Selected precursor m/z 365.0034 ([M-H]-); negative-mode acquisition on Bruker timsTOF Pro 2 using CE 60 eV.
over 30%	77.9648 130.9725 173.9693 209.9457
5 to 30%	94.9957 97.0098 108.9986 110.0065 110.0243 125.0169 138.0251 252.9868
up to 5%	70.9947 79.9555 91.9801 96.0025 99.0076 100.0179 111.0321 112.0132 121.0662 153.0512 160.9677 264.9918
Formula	C12H15ClN2O5S2
Rdbe	6
Groups	carboxylic acid; lactam; sulfonamide; thiophene; aryl chloride
Smiles	Cc1cc(S(=O)(=O)NCCN2CC(C(=O)O)CC2=O)sc1Cl
Name	1-[2-(5-chloro-4-methylthiophene-2-sulfonamido)ethyl]-5-oxopyrrolidine-3-carboxylic acid
